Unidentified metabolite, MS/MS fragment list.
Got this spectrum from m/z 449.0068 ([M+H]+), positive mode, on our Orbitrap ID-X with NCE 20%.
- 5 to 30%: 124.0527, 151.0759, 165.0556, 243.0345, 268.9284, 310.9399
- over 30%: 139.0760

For [M+H]+ the neutral molecule weighs 449.0068 - 1.0073 = 447.9995.
Elemental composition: C20H17BrO5S, +3.4 ppm, RDBE 12.
Assign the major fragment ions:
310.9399 C12H8BrO3S+, loss of C8H10O2
268.9284 C10H6BrO2S+, loss of C10H12O3
243.0345 C10H11O5S+, loss of C10H7Br
165.0556 C9H9O3+, loss of C11H9BrO2S
151.0759 C9H11O2+, loss of C11H7BrO3S
139.0760 C8H11O2+, loss of C12H7BrO3S
124.0527 C7H8O2+, loss of C13H10BrO3S
Assign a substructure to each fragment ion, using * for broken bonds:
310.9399 *C(=O)CS(=O)(=O)c1ccc(Br)c2ccccc12
268.9284 *S(=O)(=O)c1ccc(Br)c2ccccc12
243.0345 *S(=O)(=O)CC(=O)c1ccc(OC)c(OC)c1
165.0556 *C(=O)c1ccc(OC)c(OC)c1
Record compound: 2-[(4-bromo-1-naphthyl)sulfonyl]-1-(3,4-dimethoxyphenyl)ethanone [C20H17BrO5S] COc1ccc(C(=O)CS(=O)(=O)c2ccc(Br)c3ccccc23)cc1OC
